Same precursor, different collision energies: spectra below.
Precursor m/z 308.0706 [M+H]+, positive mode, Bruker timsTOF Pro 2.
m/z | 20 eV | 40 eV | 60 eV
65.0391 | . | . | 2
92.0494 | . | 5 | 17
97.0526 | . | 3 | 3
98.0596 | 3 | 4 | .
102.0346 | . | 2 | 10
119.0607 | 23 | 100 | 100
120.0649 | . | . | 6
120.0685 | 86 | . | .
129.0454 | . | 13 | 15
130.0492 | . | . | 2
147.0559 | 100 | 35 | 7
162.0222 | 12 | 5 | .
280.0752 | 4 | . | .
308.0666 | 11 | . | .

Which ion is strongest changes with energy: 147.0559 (C8H7N2O+) at the low end, 119.0607 (C7H7N2+) at the high end.
What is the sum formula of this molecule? C13H13N3O4S. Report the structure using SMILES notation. Cc1noc(C)c1S(=O)(=O)N1CC(=O)Nc2ccccc21.
